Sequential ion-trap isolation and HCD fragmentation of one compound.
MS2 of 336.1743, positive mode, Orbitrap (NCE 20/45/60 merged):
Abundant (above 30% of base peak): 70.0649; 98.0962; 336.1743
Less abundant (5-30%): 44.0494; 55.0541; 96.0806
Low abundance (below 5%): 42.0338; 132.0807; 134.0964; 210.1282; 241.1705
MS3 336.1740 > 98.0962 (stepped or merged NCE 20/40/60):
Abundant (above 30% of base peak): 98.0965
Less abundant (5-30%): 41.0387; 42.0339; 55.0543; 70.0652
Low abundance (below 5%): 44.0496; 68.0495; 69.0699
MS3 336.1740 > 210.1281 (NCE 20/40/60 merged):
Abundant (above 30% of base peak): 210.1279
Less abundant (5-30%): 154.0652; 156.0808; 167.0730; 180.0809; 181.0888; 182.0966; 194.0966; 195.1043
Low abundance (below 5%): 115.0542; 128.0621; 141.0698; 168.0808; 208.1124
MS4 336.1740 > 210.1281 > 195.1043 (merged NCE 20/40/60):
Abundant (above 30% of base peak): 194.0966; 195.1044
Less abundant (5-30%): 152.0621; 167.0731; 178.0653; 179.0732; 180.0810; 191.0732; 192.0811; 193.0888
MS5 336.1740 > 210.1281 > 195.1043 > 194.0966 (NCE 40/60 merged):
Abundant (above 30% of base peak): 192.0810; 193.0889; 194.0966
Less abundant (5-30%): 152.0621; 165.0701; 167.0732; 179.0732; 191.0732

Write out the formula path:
C17H26N3O2S+ -(C11H14N2O2S)-> C6H12N+
C17H26N3O2S+ -(C2H10N2O2S)-> C15H16N+ -(CH3)-> C14H13N+ -(H)-> C14H12N+
adduct: [M+H]+
formula: C17H25N3O2S
class: Indoles
smiles: c1cc(CCS(=O)(=O)NC)cc2c(C3CCN(C)CC3)c[nH]c12
name: naratriptan
